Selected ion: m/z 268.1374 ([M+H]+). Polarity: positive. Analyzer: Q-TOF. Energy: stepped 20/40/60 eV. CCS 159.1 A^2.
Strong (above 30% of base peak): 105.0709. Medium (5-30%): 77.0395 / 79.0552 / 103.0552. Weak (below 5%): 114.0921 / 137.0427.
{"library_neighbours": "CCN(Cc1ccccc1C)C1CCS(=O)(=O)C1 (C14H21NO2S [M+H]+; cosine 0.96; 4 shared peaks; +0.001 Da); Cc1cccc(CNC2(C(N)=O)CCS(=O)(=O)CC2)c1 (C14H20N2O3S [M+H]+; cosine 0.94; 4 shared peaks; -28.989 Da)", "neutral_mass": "267.1293", "candidate_formulas": "C14H21NO2S (+3.1 ppm), C10H21NO7 (-6.3 ppm), C11H19F2NO4 (+7.1 ppm), C11H25NO2S2 (-9.5 ppm); 11 CHNOPSFCl formulas within 10 ppm", "formula": "C14H21NO2S", "fragments": "105.0709 C8H9+, 103.0552 C8H7+, 79.0552 C6H7+, 77.0395 C6H5+", "diagnostic_ions": "77.0395 = phenyl", "rdbe": "5", "smiles": "CCCNC(=O)C(C)S(=O)Cc1cccc(C)c1"}
